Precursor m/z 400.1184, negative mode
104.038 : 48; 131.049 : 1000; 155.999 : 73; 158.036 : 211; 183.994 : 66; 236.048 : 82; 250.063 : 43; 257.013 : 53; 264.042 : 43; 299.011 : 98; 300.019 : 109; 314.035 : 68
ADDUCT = [M-H]-
CANDIDATE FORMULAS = C19H20ClN5O3 (+0.5 ppm), C16H21ClFN5O4 (-2.3 ppm), C25H23NS2 (-3.8 ppm); 141 CHNOPSFCl formulas within 10 ppm
FORMULA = C19H20ClN5O3
PRECURSOR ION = C19H19ClN5O3-
SMILES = COc1cc(C(=O)Nc2ccc(-n3cnnn3)cc2)cc(Cl)c1OCC(C)C
INSTRUMENT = Bruker timsTOF Pro 2
COLLISION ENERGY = 40 eV
CCS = 205.7
